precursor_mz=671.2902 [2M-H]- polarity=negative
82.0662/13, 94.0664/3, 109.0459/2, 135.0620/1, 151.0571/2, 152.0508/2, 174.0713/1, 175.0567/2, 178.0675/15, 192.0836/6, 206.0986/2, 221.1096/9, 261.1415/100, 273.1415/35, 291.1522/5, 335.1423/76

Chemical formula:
C17H21FN2O4
Fragment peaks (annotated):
221.1096 C12H14FN2O-, 178.0675 C10H9FNO-, 82.0662 C5H8N-
Does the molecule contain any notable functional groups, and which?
carboxylic acid; amide; tertiary amine; benzene ring; piperazine; aryl fluoride
Any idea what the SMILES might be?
Cc1cc(F)ccc1C(=O)N1CCN(C2(C(=O)O)CCOC2)CC1
Instrument:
Bruker timsTOF Pro 2
Energy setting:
60 eV
Collision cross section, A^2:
252.2
